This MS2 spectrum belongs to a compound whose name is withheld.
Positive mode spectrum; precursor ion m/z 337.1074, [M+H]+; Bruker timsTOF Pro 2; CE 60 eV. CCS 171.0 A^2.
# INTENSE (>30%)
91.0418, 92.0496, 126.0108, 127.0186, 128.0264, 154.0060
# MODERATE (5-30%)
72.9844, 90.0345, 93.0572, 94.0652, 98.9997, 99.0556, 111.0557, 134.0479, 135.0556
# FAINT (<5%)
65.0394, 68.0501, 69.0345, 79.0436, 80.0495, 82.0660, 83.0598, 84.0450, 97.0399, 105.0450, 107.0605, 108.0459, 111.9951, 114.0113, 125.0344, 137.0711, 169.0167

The [M+H]+ assignment implies a neutral mass of 337.1074 - 1.0073 = 336.1001 Da.
Accurate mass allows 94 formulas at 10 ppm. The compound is C15H17ClN4O3 (+3.6 ppm, 9 rings plus double bonds).
How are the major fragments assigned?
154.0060 C7H5ClNO+, loss of C8H13N3O2
128.0264 C6H7ClN+, loss of C9H11N3O3
126.0108 C6H5ClN+, loss of C9H13N3O3
92.0496 C6H6N+, loss of C9H12ClN3O3
91.0418 C6H5N+, loss of C9H13ClN3O3
Likely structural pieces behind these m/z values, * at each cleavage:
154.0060 *C(=O)Cc1ccncc1Cl
128.0264 *Cc1ccncc1Cl
126.0108 *Cc1ccncc1Cl
92.0496 *Cc1ccncc1*
Which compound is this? 2-(3-chloropyridin-4-yl)-N-[(3S,4S)-4-[(1-methyl-1H-pyrazol-4-yl)oxy]oxolan-3-yl]acetamide, C15H17ClN4O3, SMILES Cn1cc(OC2COCC2NC(=O)Cc2ccncc2Cl)cn1.
